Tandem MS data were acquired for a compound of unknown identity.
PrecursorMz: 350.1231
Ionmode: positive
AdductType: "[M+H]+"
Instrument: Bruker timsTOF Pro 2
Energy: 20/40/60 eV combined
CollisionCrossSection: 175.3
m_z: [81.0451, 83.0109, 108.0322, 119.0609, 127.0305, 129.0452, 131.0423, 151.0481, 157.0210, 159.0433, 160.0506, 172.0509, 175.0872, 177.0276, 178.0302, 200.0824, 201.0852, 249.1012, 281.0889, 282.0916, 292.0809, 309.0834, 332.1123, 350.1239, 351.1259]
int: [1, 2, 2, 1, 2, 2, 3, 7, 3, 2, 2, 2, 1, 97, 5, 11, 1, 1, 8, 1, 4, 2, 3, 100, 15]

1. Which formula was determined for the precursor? C16H15F3N5O+
2. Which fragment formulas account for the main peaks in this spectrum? 200.0824 C11H10N3O+; 177.0276 C6H4F3N2O+; 151.0481 C5H6F3N2+
3. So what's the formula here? C16H14F3N5O
4. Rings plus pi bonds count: 11
5. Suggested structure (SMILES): O=C(Nc1nc2ccccc2n1C1CC1)c1ccn(CC(F)(F)F)n1
